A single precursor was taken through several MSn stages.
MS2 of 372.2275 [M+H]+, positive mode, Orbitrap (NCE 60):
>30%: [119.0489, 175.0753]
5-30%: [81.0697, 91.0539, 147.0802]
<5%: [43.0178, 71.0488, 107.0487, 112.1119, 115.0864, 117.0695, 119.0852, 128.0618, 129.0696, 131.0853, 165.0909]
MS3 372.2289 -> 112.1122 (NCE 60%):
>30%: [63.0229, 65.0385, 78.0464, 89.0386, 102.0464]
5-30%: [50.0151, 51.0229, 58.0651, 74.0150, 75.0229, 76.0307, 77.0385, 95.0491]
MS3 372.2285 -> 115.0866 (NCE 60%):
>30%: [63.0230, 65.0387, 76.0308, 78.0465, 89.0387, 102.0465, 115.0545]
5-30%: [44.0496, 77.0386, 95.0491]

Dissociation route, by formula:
C21H30N3O3+ -(C14H16N2O3)-> C7H14N+
C21H30N3O3+ -(C16H19NO2)-> C5H11N2O+
formula: C21H29N3O3
smiles: CCN1CCN(C2CCN(C(=O)c3cccc(C4CCOC4)c3)CC2)C1=O
name: 1-ethyl-3-{1-[3-(oxolan-3-yl)benzoyl]piperidin-4-yl}imidazolidin-2-one
